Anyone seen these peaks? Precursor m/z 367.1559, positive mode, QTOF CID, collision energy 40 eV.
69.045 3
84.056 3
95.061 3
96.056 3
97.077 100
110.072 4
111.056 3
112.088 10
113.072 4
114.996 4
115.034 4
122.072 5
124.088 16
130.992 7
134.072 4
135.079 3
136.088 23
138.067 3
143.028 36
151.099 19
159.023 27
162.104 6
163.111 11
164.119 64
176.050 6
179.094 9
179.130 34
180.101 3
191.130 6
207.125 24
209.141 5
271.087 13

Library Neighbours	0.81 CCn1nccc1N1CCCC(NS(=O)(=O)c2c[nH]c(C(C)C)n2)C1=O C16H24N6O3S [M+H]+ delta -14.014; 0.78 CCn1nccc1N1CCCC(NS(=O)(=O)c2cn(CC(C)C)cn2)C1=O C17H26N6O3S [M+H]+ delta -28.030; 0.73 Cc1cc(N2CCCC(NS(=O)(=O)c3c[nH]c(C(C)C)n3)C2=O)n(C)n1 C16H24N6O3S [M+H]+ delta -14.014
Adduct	[M+H]+
Neutral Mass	366.1474
Candidate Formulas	C14H27ClN4O3S (-1.7 ppm), C15H22N6O3S (+3.3 ppm), C20H22N4OS (-7.7 ppm); 88 CHNOPSFCl formulas within 10 ppm
Formula	C15H22N6O3S
Fragments	164.119 C9H14N3+; 143.028 C5H7N2OS+; 97.077 C5H9N2+
Smiles	CCn1cncc1S(=O)(=O)NC1CCCN(c2ccnn2CC)C1=O
